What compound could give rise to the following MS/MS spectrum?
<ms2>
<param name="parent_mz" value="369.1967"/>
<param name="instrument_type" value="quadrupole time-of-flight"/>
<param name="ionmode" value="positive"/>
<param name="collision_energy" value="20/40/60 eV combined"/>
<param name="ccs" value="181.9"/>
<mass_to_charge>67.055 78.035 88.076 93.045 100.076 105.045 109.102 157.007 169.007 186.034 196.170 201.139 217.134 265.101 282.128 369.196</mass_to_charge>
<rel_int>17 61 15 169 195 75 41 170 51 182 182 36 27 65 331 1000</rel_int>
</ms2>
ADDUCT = [M+H]+
FORMULA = C17H28N4O3S
SMILES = C1CN(CC2(CNc3ncccc3S(N)(=O)=O)CCCCC2)CCO1
